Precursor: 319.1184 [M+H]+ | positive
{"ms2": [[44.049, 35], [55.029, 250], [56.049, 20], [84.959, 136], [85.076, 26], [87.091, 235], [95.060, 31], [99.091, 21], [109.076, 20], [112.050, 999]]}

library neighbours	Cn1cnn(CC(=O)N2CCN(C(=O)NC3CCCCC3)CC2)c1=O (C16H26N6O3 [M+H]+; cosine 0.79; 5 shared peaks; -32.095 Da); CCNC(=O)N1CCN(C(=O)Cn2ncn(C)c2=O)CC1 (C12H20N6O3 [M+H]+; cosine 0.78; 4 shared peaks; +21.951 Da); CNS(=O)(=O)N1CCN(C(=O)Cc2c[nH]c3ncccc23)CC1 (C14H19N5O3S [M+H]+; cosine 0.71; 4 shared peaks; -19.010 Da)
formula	C10H18N6O4S
fragments	112.050 C4H6N3O+; 95.060 C5H7N2+; 87.091 C4H11N2+; 44.049 C2H6N+
smiles	CNS(=O)(=O)N1CCN(C(=O)Cn2ncn(C)c2=O)CC1
instrument	Orbitrap ID-X
collision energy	60% (normalized)
